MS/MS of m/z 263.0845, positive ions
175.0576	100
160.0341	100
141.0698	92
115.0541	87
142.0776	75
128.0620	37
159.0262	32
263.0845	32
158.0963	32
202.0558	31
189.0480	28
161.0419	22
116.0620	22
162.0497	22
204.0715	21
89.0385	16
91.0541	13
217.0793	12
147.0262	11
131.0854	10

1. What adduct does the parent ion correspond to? [M+H]+
2. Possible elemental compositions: C13H14N2O2S (-1.4 ppm), C8H15ClN6S (+1.8 ppm), C11H8F2N6 (-2.4 ppm), C8H17F2O5P (-3.6 ppm), C6H17ClFN4O2P (+4.0 ppm); 18 CHNOPSFCl formulas within 5 ppm
3. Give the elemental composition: C13H14N2O2S
4. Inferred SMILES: Cc1ccc(-c2nc(N)sc2CC(=O)O)cc1C
5. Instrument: Orbitrap ID-X, MSn scans merged into one pseudo-MS2
6. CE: NCE 20/40/45/60 merged
